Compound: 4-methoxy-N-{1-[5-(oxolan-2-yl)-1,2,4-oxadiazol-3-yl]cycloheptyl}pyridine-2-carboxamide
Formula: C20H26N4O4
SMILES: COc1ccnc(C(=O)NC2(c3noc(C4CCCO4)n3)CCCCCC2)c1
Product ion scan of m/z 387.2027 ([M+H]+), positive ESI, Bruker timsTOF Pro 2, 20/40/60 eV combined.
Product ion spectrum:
Abundant [30-100%]:
108.0448 153.0662 247.1447
Less abundant [5-30%]:
136.0398 137.1077 387.2035 95.0861 235.1447 135.0556 154.0643 126.0554
Low abundance [0-5%]:
93.0214
CCS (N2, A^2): 195.9
